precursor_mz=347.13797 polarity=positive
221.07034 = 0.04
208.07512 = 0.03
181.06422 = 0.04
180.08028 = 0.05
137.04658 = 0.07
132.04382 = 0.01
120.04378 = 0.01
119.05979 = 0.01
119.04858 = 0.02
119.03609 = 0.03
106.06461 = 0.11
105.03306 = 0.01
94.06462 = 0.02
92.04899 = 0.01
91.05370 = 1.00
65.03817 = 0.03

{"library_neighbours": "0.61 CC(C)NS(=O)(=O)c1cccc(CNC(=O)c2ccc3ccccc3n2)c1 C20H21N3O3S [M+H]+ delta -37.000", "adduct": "[M+H]+", "formula": "C21H18N2O3", "fragments": "137.04658 C7H7NO2+; 106.06461 C7H8N+; 91.05370 C7H7+", "groups": "carboxylic acid, aniline nitrogen, benzene ring", "smiles": "O=C(O)c1ccccc1NN=Cc1ccccc1OCc1ccccc1", "instrument": "Orbitrap ID-X", "collision_energy": "60% (normalized)"}
